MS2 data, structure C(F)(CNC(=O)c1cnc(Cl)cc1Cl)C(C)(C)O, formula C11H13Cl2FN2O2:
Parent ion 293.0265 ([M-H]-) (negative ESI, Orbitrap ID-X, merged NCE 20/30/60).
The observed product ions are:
| ProductMz | rel_int |
| :-: | :-: |
| 293.0258 | 259 |
| 273.0196 | 707 |
| 146.0616 | 99 |
| 145.9564 | 1000 |
| 126.0555 | 96 |
| 82.0656 | 201 |
| 57.0340 | 70 |
| 41.9980 | 274 |
